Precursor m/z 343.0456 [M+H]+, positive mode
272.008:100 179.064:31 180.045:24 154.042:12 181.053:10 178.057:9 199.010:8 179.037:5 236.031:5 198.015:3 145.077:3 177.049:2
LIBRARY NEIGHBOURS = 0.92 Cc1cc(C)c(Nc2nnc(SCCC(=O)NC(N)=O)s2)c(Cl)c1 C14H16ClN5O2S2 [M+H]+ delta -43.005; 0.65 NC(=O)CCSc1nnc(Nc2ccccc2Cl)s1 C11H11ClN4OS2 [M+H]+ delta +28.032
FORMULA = C13H15ClN4OS2
FRAGMENTS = 272.008 C10H11ClN3S2+; 236.031 C10H10N3S2+; 154.042 C8H9ClN+
SMILES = c1c(C)cc(C)c(Nc2nnc(SCCC(N)=O)s2)c1Cl
INSTRUMENT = Bruker timsTOF Pro 2
COLLISION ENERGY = 40 eV
CCS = 174.8
